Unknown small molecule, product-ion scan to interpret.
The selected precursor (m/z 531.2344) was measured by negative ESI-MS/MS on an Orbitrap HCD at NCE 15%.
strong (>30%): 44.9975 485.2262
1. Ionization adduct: [M+HCOO]-
2. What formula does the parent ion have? C27H35N2O9-
3. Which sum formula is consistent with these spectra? C26H34N2O7
4. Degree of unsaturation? 11
5. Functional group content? amide, methoxy, benzene ring, piperidine
6. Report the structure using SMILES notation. COc1cc(CNC(=O)C2(C)CCN(C(=O)c3cc(OC)c(OC)c(OC)c3)CC2)cc(OC)c1
7. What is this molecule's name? N-[(3,5-DIMETHOXYPHENYL)METHYL]-4-METHYL-1-(3,4,5-TRIMETHOXYBENZOYL)PIPERIDINE-4-CARBOXAMIDE
